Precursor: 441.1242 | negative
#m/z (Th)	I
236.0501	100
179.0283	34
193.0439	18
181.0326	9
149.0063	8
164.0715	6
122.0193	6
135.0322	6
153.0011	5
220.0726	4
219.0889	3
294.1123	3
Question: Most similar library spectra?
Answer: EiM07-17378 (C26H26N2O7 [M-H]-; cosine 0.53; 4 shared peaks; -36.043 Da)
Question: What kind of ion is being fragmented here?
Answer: [M-H]-
Question: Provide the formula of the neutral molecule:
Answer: C21H22N4O5S
Question: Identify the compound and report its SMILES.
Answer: CCOC(=O)c1ccc(NC(=O)CSc2c(C)cnc3c2c(=O)n(C)c(=O)n3C)cc1
Question: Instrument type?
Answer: Orbitrap ID-X
Question: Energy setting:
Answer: NCE 60
